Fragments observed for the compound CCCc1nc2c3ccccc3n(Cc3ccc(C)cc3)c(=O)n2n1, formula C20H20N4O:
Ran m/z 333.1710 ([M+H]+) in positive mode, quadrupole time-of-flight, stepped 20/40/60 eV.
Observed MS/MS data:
{"peaks": {"77.0401": [8, "C6H5+"], "79.0556": [8, "C6H7+"], "103.0554": [7, "C8H7+"], "105.0710": [100, "C8H9+"], "229.1095": [22, "C12H13N4O+"], "333.1714": [48, "C20H21N4O+"]}}
CCS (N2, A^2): 184.7
